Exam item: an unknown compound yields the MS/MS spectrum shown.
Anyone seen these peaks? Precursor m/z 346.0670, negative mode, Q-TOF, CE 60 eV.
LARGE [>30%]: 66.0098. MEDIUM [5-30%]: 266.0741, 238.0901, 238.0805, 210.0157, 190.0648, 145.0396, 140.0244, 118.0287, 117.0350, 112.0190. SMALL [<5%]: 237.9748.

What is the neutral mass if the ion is [M-H]-? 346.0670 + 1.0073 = 347.0743 Da.
100 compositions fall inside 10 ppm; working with C16H14FN3O3S (+0.8 ppm; RDBE 11).
Consistent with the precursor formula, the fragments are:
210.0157 C8H5FN3OS-, loss of C8H8O2
140.0244 C8H2N3-, loss of C8H11FO3S
66.0098 C2N3-, loss of C14H13FO3S
Spectrum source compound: COc1cccc(CS(=O)(=O)c2nnc(-c3ccccc3F)[nH]2)c1, C16H14FN3O3S.
